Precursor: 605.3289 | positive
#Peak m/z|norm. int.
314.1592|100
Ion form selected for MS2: [2M+Na]+. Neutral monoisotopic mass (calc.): 291.1695. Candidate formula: C14H21N5O2. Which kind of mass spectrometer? Bruker timsTOF Pro 2. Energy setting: 20 eV. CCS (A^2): 239.0.
